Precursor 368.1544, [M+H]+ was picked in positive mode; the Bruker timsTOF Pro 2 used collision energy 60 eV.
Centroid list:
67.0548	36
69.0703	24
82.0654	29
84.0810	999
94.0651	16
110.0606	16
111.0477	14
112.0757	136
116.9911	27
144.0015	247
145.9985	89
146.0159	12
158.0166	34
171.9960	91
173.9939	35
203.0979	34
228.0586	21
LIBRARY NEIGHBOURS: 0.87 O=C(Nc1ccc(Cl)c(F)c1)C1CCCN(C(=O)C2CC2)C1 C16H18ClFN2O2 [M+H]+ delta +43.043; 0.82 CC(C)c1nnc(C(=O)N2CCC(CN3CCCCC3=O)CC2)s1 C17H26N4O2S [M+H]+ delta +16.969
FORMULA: C18H23ClFN3O2
PRECURSOR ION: C18H24ClFN3O2+
SMILES: C1(C(=O)Nc2ccc(F)c(Cl)c2)CCCN(C(=O)NC2CCCC2)C1
NAME: N3-(3-chloro-4-fluorophenyl)-N1-cyclopentylpiperidine-1,3-dicarboxamide
